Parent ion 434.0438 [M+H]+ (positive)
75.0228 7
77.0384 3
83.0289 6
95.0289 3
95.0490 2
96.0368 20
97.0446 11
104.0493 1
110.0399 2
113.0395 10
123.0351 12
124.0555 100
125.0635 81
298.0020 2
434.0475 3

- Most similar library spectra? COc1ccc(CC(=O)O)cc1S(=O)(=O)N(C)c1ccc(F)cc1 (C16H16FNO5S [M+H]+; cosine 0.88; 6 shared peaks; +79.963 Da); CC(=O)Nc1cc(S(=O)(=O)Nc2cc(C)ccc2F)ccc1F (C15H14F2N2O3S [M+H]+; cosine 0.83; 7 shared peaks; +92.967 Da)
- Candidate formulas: C19H13F2N3O3S2 (-0.3 ppm), C24H16ClNOS2 (+0.8 ppm), C19H5F2N7O4 (-1.3 ppm), C11H19Cl2F2NO10 (+2.6 ppm); 152 CHNOPSFCl formulas within 5 ppm
- What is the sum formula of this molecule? C19H13F2N3O3S2
- Product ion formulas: 124.0555 C7H7FN+; 97.0446 C6H6F+; 77.0384 C6H5+; 75.0228 C6H3+
- IHD? 14
- Predicted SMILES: CN(c1ccc(F)cc1)S(=O)(=O)c1ccsc1-c1nc(-c2cccc(F)c2)no1
- Which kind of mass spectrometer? Orbitrap ID-X, MSn scans merged into one pseudo-MS2
- Energy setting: stepped or merged NCE 20/30/40/60
